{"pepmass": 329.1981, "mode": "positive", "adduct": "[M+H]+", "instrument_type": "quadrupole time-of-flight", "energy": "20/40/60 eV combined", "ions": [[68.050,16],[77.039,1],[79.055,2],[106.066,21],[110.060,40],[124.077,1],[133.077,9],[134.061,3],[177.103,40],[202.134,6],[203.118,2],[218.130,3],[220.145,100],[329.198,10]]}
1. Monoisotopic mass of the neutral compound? 328.1899
2. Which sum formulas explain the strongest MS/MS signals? 220.145 C12H18N3O+; 202.134 C12H16N3+; 177.103 C10H13N2O+; 134.061 C8H8NO+; 133.077 C8H9N2+; 110.060 C6H8NO+; 106.066 C7H8N+; 68.050 C4H6N+
3. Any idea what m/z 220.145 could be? C12H18N3O+
4. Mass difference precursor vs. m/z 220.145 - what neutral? C6H7NO
5. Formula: C18H24N4O2
6. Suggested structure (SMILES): CCc1ccnc(C(=O)N2CCN(Cc3c(C)noc3C)CC2)c1
